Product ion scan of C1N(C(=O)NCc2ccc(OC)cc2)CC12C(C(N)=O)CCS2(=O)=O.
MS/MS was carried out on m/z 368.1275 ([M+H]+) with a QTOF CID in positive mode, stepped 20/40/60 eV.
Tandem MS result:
x: [77.040, 91.055, 94.066, 108.045, 121.066, 122.061, 123.068, 170.028, 188.039, 205.065, 231.044, 243.044, 260.071]
RelativeIntensity: [38, 37, 28, 63, 1000, 29, 23, 23, 154, 267, 209, 44, 50]
label: ["C6H5+", "C7H7+", "C6H8N+", "C6H6NO+", "C8H9O+", "C7H8NO+", "C7H9NO+", "C7H8NO2S+", "C7H10NO3S+", null, null, "C9H11N2O4S+", "C9H14N3O4S+"]
